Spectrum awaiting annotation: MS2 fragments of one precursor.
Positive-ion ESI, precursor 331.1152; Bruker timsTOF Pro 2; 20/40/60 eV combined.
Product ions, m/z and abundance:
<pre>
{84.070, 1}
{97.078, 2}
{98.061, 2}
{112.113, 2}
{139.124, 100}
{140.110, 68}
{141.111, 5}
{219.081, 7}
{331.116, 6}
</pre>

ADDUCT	[M+H]+
FORMULA	C14H22N2O3S2
SMILES	CCc1ccc(S(=O)(=O)NCCN2CCCCCC2=O)s1
